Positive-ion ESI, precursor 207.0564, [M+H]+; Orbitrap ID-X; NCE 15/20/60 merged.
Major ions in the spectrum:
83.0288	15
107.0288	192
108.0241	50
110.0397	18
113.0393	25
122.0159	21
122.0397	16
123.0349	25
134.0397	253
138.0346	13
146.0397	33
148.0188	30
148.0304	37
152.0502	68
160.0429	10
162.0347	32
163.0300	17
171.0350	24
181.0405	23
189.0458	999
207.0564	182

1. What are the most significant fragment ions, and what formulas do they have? 189.0458 C10H6FN2O+, 146.0397 C9H5FN+, 107.0288 C7H4F+
2. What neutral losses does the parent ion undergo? H2O (water) to 189.0458
3. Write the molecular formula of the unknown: C10H7FN2O2
4. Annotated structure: O=C(O)c1cc(F)ccc1-n1cccn1
5. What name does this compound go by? 5-FLUORO-2-(1H-PYRAZOL-1-YL)BENZOIC ACID
